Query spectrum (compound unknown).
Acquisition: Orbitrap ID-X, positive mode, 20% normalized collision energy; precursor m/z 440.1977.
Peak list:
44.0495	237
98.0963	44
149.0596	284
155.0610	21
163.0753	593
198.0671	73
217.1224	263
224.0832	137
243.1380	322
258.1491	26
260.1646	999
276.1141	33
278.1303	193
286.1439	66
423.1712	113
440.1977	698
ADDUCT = [M+H]+
PRECURSOR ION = C24H27FN3O4+
FRAGMENTS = 260.1646 C16H22NO2+, 243.1380 C16H19O2+, 163.0753 C10H11O2+
FORMULA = C24H26FN3O4
RDBE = 13
SMILES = CC1c2cc3c(cc2C2(CCCC2)CN1C(=O)Nc1ccc(F)c(C(N)=O)c1)OCCO3
